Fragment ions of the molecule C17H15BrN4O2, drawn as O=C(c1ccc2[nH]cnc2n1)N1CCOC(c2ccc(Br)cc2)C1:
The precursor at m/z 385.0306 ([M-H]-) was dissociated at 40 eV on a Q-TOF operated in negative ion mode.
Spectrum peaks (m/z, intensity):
{117.033, 0.113} (C8H5O-) / {118.041, 1.000} (C6H4N3-) / {132.056, 0.036} / {162.030, 0.119} / {172.039, 0.029} / {183.067, 0.029} (C10H7N4-) / {187.063, 0.118} (C9H7N4O-) / {196.960, 0.039} (C8H6BrO-) / {201.079, 0.095} (C10H9N4O-) / {205.073, 0.036} (C9H9N4O2-) / {385.030, 0.241} (C17H14BrN4O2-)
